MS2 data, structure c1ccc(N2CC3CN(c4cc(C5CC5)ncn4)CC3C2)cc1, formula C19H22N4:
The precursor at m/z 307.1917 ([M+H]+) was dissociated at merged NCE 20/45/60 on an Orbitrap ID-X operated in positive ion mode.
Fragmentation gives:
strong (>30%): 121.076 [C7H9N2+] 307.192 [C19H23N4+]
medium (5-30%): 44.049 [C2H6N+] 120.080 [C8H10N+]
weak (<5%): 144.080 [C10H10N+] 148.087 [C8H10N3+] 188.118 [C11H14N3+]
